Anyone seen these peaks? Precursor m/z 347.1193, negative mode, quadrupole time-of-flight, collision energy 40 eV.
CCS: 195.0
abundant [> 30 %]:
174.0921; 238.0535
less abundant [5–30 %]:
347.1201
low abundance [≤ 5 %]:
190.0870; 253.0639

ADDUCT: [M-H]-
FORMULA: C16H20N4O3S
PRECURSOR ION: C16H19N4O3S-
FRAGMENTS: 253.0639 C11H13N2O3S-; 238.0535 C11H12NO3S-; 174.0921 C11H12NO-
GROUPS: amide, sulfonamide, benzene ring, pyrazole
SMILES: CC(=O)N1c2ccc(S(=O)(=O)Nc3c(C)n[nH]c3C)cc2CC1C
